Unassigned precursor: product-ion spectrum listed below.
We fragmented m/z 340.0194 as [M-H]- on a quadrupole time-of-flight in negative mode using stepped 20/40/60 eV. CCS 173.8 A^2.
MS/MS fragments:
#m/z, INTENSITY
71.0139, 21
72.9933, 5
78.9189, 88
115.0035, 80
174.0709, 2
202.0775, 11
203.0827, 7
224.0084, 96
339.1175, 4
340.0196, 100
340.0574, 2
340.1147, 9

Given [M-H]-, one obtains M = 340.0194 + 1.0073 = 341.0267 Da.
The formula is C14H16BrNO4 (+1.2 ppm, RDBE 7).
Fragment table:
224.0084 C10H11BrN-, loss of C4H4O4
115.0035 C4H3O4-, loss of C10H12BrN
78.9189 Br-, loss of C14H15NO4; bromide
72.9933 C2HO3-, loss of C12H14BrNO
71.0139 C3H3O2-, loss of C11H12BrNO2
Possible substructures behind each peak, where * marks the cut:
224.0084 *N1CC(C)(C)c2cc(Br)ccc21
115.0035 *C(=O)COCC(=O)O
72.9933 *OCC(=O)O
The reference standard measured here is 2-[2-(5-bromo-3,3-dimethyl-2,3-dihydro-1H-indol-1-yl)-2-oxoethoxy]acetic acid, C14H16BrNO4, CC1(C)CN(C(=O)COCC(=O)O)c2ccc(Br)cc21.
